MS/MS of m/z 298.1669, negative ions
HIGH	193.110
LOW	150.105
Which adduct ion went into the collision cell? [M-H]-
Possible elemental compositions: C8H25N7O3S (+0.7 ppm), C16H21N5O (-1.5 ppm), C11H21F4N5 (+2.9 ppm), C15H25NO5 (+3.0 ppm), C10H23F2N5O3 (-9.1 ppm); 16 CHNOPSFCl formulas within 10 ppm
What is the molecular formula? C16H21N5O
Which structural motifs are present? amide; tertiary amine; pyridine; piperidine; pyrazole
Annotation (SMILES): NC(=O)c1cc(C2CCCN(CCc3ccccn3)C2)n[nH]1
Instrument: Bruker timsTOF Pro 2
Which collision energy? 20/40 eV combined
CCS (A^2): 172.1
